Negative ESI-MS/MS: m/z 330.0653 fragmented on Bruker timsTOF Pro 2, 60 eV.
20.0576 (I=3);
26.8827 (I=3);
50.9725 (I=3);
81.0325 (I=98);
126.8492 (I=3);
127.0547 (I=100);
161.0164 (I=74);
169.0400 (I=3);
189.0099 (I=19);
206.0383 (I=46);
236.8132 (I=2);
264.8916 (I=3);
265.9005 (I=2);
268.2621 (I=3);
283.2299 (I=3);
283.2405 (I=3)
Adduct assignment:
[M-H]-
Possible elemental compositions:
C16H14ClN3O3 (+0.6 ppm), C9H14ClN9OS (-1.4 ppm), C22H9N3O (-6.0 ppm), C19H10FN3O2 (-9.4 ppm); 72 CHNOPSFCl formulas within 10 ppm
What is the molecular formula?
C16H14ClN3O3
What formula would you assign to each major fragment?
206.0383 C11H9ClNO-; 189.0099 C11H6ClO-; 161.0164 C10H6Cl-; 127.0547 C10H7-
Q: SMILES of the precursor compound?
O=C(O)Cn1ccc(NC(=O)C2C3Cc4c(Cl)cccc4C32)n1
